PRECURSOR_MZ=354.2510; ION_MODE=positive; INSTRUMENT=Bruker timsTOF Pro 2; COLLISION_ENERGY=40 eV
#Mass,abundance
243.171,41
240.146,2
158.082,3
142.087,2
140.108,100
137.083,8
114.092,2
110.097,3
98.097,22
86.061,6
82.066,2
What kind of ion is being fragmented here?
[M+H]+
Write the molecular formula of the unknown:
C17H31N5O3
In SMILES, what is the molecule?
CC(C)n1ncnc1CN1CC(COCC(=O)N(C)C)OC(C)(C)C1
